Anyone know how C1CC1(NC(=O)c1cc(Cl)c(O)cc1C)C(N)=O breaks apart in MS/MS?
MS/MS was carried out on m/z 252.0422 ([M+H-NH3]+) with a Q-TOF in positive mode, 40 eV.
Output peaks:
68.051 4 C4H6N+
77.039 19 C6H5+
106.040 5
141.010 59 C7H6ClO+
145.089 3 C10H11N+
169.005 100 C8H6ClO2+
Ion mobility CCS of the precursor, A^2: 158.3
